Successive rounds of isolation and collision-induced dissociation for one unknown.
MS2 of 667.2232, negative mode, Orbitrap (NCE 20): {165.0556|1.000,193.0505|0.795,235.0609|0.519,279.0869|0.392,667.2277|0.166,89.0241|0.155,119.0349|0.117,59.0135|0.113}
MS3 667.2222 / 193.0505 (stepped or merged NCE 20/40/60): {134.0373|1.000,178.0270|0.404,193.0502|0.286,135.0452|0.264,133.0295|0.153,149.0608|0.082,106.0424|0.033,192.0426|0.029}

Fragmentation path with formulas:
C31H39O16-, minus C21H30O12 gives C10H9O4-
adduct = [M-H]-
formula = C31H40O16
smiles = COc1ccc(C=CC(=O)OC2C(C)OC(OC3C=C(CO)C4C(OC5OC(CO)C(O)C(O)C5O)OC=CC34)C(O)C2O)cc1O
name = Scropheanoside I
